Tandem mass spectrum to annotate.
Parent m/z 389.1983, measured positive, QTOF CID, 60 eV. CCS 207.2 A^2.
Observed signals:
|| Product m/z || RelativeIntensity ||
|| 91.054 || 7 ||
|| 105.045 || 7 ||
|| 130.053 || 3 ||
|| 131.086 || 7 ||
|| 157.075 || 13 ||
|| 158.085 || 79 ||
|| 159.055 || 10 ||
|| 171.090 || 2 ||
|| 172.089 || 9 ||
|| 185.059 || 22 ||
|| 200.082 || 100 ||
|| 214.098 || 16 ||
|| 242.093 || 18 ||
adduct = [M+H]+
fragments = 242.093 C13H12N3O2+; 214.098 C12H12N3O+; 200.082 C11H10N3O+
formula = C23H24N4O2
rdbe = 14
groups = amide, benzene ring, pyridine, pyrimidine
smiles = Cc1nc(-c2cccnc2)[nH]c(=O)c1CCC(=O)NC1(C)Cc2ccccc2C1
